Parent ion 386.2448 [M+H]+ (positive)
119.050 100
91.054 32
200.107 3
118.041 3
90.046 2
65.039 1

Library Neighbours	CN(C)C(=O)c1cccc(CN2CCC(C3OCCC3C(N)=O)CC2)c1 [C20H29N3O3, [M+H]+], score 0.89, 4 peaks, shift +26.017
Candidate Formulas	C19H38ClF2NS (-1.6 ppm), C12H32FN9O2S (-2.2 ppm), C22H31N3O3 (+2.5 ppm); 44 CHNOPSFCl formulas within 10 ppm
Formula	C22H31N3O3
Fragments	119.050 C8H7O+; 91.054 C7H7+
Diagnostic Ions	91.054 = benzyl/tropylium
Smiles	O=C(C1CCCCN1C(=O)c1cccc(CN2CCCC2)c1)N1CCOCC1
Instrument	Bruker timsTOF Pro 2
Collision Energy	60 eV
Ccs	189.8
